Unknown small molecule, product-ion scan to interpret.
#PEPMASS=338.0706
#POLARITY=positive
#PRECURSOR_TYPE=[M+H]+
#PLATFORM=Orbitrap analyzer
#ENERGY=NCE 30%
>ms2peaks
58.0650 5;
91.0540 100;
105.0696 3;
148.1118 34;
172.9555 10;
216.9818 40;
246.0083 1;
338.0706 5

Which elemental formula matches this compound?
C17H17Cl2NO2
IHD?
9
Proposed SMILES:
N(C)(CCOC(=O)c1ccc(Cl)cc1Cl)Cc1ccccc1
